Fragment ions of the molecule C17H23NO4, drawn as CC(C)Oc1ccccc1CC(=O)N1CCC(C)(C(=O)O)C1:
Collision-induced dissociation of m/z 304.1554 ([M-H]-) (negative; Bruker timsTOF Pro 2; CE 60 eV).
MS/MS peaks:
106.0422 42
107.0500 36
128.0710 100
132.0429 3
